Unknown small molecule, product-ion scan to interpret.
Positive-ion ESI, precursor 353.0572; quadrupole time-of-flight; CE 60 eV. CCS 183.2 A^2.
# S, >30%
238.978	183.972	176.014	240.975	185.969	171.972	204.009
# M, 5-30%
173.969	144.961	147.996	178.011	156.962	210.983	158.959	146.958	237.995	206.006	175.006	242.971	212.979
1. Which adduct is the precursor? [M+H]+
2. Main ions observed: 238.978 C10H5Cl2N2O+; 237.995 C10H6Cl2N3+; 210.983 C9H5Cl2N2+; 175.006 C9H4ClN2+; 144.961 C6H3Cl2+
3. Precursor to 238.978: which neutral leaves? C5H10N2O
4. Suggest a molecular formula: C15H14Cl2N4O2
5. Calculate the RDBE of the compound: 10
6. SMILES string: CC1CN(C(=O)c2cn(-c3ccc(Cl)c(Cl)c3)cn2)CC(=O)N1
7. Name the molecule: 4-[1-(3,4-dichlorophenyl)-1H-imidazole-4-carbonyl]-6-methylpiperazin-2-one
